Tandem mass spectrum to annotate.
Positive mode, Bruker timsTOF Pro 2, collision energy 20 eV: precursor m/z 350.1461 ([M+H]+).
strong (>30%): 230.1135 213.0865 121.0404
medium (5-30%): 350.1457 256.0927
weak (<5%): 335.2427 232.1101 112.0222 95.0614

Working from [M+H]+: M = 350.1461 - 1.0073 = 349.1388 Da.
Of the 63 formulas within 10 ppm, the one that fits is C16H20FN5OS (+4.5 ppm, RDBE 9).
Fragment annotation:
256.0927 C11H15FN3OS+, loss of C5H6N2
230.1135 C10H17FN3S+, loss of C6H4N2O
213.0865 C10H14FN2S+, loss of C6H7N3O
121.0404 C6H5N2O+, loss of C10H16FN3S
So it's Cc1nc(CN2CC(F)CC2CNC(=O)Nc2cccnc2)cs1, which fits C16H20FN5OS.
